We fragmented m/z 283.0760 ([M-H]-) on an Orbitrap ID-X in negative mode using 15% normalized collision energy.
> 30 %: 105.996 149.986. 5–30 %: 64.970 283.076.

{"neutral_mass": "284.0831", "formula": "C12H16N2O4S", "precursor_ion": "C12H15N2O4S-", "smiles": "CC(NS(=O)(=O)N1CCc2ccccc2C1)C(=O)O"}
